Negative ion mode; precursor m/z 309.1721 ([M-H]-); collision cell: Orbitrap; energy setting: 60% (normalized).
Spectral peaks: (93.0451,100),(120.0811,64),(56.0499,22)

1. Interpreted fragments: 93.0451 C5H5N2-; 56.0499 C3H6N-
2. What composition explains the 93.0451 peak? C5H5N2-
3. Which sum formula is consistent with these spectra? C18H22N4O
4. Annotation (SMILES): Cc1ccc(NC(=O)N(C)C2CN(c3ccccn3)C2)cc1C
